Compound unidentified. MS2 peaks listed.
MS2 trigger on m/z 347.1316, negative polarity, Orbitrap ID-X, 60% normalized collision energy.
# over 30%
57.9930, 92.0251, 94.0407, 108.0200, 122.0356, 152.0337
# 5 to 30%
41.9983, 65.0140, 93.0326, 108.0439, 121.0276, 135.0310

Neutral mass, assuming [M-H]-: 347.1316 + 1.0073 = 348.1389 Da.
37 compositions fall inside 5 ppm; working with C17H18F2N4O2 (-2.6 ppm; RDBE 10).
Fragments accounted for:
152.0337 C5H4N4O2-, loss of C12H13F2
108.0200 C4H2N3O-, loss of C13H15F2NO
94.0407 C4H4N3-, loss of C13H13F2NO2
92.0251 C4H2N3-, loss of C13H15F2NO2
57.9930 CNO2-, loss of C16H17F2N3
Cleavage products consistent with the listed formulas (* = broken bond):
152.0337 *Nc1ncc(C(=O)NO)cn1
94.0407 *Nc1ncc(*)cn1
92.0251 *Nc1ncc(*)cn1
57.9930 *C(=O)NO
What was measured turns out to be O=C(NO)c1cnc(NC2(c3ccccc3)CCC(F)(F)CC2)nc1, i.e. C17H18F2N4O2.
Into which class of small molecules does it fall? Pyrimidines and pyrimidine derivatives
